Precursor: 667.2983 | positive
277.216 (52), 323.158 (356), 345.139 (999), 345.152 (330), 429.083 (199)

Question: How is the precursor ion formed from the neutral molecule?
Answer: [2M+Na]+
Question: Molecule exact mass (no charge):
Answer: 322.1542
Question: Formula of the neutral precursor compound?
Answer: C17H18N6O
Question: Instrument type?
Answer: Bruker timsTOF Pro 2
Question: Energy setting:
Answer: 40 eV
Question: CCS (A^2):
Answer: 239.4
